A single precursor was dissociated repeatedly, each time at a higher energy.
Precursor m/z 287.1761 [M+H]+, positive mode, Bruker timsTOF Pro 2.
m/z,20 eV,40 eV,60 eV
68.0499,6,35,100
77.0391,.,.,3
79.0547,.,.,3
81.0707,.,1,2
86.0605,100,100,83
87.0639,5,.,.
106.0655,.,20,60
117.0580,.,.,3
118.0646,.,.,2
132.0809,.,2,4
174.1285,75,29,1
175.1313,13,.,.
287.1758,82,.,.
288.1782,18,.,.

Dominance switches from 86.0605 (C4H8NO+) to 68.0499 (C4H6N+) across the collision energy range.
formula: C17H22N2O2
smiles: O=C(C1CC(O)CN1)N1CC2(CCCC2)c2ccccc21
